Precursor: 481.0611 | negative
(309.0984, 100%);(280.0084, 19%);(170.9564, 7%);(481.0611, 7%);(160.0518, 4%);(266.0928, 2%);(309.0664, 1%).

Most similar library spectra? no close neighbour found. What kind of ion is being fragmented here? [M-H]-. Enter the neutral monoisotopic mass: 482.0702. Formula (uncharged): C21H19BrN6O3. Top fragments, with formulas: 309.0984 C16H13N4O3-; 280.0084 C11H11BrN3O-; 170.9564 C5H4BrN2-. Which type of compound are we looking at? Organic acids and derivatives > Carboxylic acids and derivatives > Amino acids, peptides, and analogues. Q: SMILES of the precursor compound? O=C(Cn1nc(C(N)=O)c2ccccc21)N1C(C(=O)Nc2cccc(Br)n2)CC2CC21. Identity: Complement factor D-IN-1. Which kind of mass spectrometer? Orbitrap ID-X. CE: NCE 20%.
